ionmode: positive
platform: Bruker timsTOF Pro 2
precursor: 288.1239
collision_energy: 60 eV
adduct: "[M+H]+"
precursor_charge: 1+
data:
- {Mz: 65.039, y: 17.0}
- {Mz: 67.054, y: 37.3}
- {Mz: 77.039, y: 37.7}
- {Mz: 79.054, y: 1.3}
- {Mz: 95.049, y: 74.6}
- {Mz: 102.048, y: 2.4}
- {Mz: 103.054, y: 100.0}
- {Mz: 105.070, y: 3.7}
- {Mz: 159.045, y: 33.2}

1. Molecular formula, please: C16H17NO4
2. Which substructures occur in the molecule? carboxylic acid; amide; benzene ring; furan
3. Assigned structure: c1(C)ccc2oc(C(=O)NC3CCCC3C(=O)O)cc2c1
